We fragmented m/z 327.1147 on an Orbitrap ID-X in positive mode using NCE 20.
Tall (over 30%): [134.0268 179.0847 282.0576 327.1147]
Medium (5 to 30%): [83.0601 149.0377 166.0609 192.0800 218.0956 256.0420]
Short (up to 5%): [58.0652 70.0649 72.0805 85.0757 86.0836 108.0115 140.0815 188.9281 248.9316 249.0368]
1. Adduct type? [M+H]+
2. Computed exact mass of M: 326.1082
3. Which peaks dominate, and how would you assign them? 282.0576 C8H16N3O4S2+, 256.0420 C6H14N3O4S2+, 179.0847 C6H15N2O2S+, 149.0377 C4H9N2O2S+, 134.0268 C4H8NO2S+
4. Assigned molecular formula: C10H22N4O4S2
5. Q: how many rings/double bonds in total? 2
6. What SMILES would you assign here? S(=O)(=O)(N1CCCC1)N1CCN(S(=O)(=O)N(C)C)CC1
